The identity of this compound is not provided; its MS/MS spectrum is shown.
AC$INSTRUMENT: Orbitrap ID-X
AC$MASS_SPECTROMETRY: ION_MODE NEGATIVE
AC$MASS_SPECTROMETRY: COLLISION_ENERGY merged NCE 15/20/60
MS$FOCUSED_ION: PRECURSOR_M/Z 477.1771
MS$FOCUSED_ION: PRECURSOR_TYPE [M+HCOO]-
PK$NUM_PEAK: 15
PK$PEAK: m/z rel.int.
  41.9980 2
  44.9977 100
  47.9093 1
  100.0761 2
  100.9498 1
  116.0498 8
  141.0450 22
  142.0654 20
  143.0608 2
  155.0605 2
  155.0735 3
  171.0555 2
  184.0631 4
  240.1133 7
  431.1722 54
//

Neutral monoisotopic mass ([M+HCOO]-): 477.1771 - 44.9982 = 432.1789 Da
5 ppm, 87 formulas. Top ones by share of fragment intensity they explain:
C19H25ClN8O2 0.0 ppm, 75%
C18H25N8O3P +0.4 ppm, 75%
C24H24N4O4 -2.0 ppm, 75%
Rather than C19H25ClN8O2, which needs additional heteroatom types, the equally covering C24H24N4O4 is selected (-2.0 ppm, RDBE 15).
Top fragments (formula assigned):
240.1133 C14H14N3O-, loss of C11H11NO5
142.0654 C10H8N-, loss of C15H17N3O6
141.0450 C9H5N2-, loss of C16H20N2O6
116.0498 C8H6N-, loss of C17H19N3O6
44.9977 CHO2-, loss of C24H24N4O4
Cleaved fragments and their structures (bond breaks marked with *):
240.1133 *n1c(-c2nnc(CC(C)C)o2)cc2ccccc21
116.0498 *c1cc2ccccc2n1*
The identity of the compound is c1ccc2c(c1)cc(-c1nnc(CC(C)C)o1)n2CC(=O)NCc1ccc2c(c1)OCO2, formula C24H24N4O4.
